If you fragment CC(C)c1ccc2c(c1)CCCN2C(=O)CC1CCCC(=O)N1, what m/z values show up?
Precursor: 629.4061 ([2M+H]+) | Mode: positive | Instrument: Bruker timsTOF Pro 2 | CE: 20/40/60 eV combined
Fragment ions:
98.0604: 12; 140.0710: 6; 176.1438: 33; 218.1543: 12; 315.2073: 100
CCS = 262.8
